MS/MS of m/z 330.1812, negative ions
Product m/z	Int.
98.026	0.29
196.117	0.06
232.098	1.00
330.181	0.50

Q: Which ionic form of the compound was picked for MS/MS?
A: [M-H]-
Q: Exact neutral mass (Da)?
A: 331.1896
Q: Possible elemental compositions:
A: C18H25N3O3 (-3.4 ppm), C11H25N9OS (-5.4 ppm), C15H26FN3O4 (-6.8 ppm); 24 CHNOPSFCl formulas within 10 ppm
Q: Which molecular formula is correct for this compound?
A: C18H25N3O3
Q: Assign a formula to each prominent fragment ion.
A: 232.098 C13H14NO3-; 98.026 C4H4NO2-
Q: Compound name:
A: N-[(4-methoxy-2-methylphenyl)methyl]-1-(1-methylazetidin-3-yl)-5-oxopyrrolidine-3-carboxamide
Q: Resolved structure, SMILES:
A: COc1ccc(CNC(=O)C2CC(=O)N(C3CN(C)C3)C2)c(C)c1
Q: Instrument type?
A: Bruker timsTOF Pro 2
Q: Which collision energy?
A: 20/40 eV combined
Q: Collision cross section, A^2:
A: 189.4
